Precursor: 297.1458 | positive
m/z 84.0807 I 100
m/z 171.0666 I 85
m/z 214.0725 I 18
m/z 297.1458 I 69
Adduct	[M+H]+
Formula	C15H16N6O
Fragments	214.0725 C10H8N5O+, 171.0666 C9H7N4+, 84.0807 C5H10N+
Rdbe	11
Groups	tertiary amine, pyridine, pyrrolidine, imidazole
Smiles	c1cnc(-n2ccnc2)cc1-c1noc(C2CCCN2C)n1
Instrument	Orbitrap ID-X
Collision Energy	20% (normalized)
